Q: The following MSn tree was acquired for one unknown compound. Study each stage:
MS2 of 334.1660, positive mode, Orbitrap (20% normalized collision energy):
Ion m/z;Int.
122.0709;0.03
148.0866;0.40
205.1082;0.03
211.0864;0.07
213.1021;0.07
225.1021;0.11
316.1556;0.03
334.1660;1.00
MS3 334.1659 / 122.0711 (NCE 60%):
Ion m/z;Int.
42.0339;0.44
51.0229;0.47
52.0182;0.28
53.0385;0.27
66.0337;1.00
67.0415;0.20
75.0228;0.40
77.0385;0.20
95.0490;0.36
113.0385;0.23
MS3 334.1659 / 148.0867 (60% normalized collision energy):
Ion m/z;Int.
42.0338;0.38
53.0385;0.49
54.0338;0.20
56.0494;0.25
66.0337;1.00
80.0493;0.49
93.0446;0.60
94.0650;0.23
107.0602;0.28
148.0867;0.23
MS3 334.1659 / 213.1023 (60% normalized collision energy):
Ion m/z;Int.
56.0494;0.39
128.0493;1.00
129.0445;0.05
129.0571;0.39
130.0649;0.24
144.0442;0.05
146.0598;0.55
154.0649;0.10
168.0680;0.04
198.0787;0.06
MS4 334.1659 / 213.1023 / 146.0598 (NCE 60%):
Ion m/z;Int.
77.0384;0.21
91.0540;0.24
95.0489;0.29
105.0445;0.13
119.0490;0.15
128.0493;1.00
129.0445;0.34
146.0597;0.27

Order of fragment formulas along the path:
C19H20N5O+, minus C13H12N2O gives C6H8N3+
C19H20N5O+, minus C11H10N2O gives C8H10N3+
C19H20N5O+, minus C6H7N3 gives C13H13N2O+
adduct: [M+H]+
formula: C19H19N5O
smiles: Cc1ccc(N2CC(N(C)C(=O)c3nccc4ccccc34)C2)nn1
